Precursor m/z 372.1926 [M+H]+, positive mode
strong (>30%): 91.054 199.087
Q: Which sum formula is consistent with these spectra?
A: C20H25N3O4
Q: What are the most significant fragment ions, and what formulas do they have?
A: 199.087 C12H11N2O+, 91.054 C7H7+
Q: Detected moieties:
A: carboxylic acid, amide, benzene ring, pyrazole
Q: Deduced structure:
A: Cc1c(C(=O)N(CCC(=O)O)C2CCOCC2)cnn1Cc1ccccc1
Q: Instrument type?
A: Bruker timsTOF Pro 2
Q: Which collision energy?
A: 40 eV
Q: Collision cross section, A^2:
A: 192.4
